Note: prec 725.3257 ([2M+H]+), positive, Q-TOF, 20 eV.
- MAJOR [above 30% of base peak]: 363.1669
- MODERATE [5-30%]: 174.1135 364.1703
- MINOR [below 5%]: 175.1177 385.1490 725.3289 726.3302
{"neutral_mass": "362.1590", "formula": "C17H22N4O5", "fragments": "363.1669 C17H23N4O5+, 174.1135 C8H16NO3+", "smiles": "Cc1[nH]c2ccnn2c(=O)c1CC(=O)N(CCC(=O)O)CC1CCCO1"}
